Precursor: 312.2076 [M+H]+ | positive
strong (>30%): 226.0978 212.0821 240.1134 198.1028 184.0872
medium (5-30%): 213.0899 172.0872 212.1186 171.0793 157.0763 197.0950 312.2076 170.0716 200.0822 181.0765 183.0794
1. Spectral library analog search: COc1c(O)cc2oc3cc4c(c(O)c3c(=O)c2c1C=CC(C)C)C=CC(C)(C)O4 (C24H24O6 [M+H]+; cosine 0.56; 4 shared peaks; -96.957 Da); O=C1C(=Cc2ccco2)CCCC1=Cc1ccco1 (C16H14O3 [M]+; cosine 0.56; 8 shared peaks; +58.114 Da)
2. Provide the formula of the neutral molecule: C19H25N3O
3. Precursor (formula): C19H26N3O+
4. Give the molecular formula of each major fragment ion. 240.1134 C14H14N3O+; 226.0978 C13H12N3O+; 212.0821 C12H10N3O+
5. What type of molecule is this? Organoheterocyclic compounds > Pyridines and derivatives > 3-pyridinecarbonitriles
6. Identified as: 2-amino-5-butyl-4-(furan-2-yl)-6-pentylpyridine-3-carbonitrile
7. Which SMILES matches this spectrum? CCCCCc1nc(N)c(C#N)c(-c2ccco2)c1CCCC
8. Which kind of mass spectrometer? Orbitrap ID-X
9. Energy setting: 60% (normalized)
